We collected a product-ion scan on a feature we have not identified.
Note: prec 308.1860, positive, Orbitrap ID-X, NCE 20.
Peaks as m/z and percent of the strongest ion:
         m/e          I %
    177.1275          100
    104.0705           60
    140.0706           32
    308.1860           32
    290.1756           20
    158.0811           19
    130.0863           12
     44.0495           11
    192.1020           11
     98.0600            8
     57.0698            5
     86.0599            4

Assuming [M+H]+, what neutral mass results? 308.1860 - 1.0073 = 307.1787 Da.
Formula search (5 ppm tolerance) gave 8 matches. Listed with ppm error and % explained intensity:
C10H25N7O2S -1.0 ppm, 54%
C17H25NO4 +1.2 ppm, 100%
C11H26N5O3P +4.5 ppm, 89%
Of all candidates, C17H25NO4 explains the product ions best (+1.2 ppm, RDBE 6).
Breaking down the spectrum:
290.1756 C17H24NO3+, loss of water (H2O)
177.1275 C12H17O+, loss of C5H9NO3
158.0811 C7H12NO3+, loss of C10H14O
140.0706 C7H10NO2+, loss of C10H16O2
104.0705 C4H10NO2+, loss of C13H16O2
These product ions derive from CC(Oc1cccc(C(C)(C)C)c1)C(=O)N(C)CCC(=O)O, molecular formula C17H25NO4.
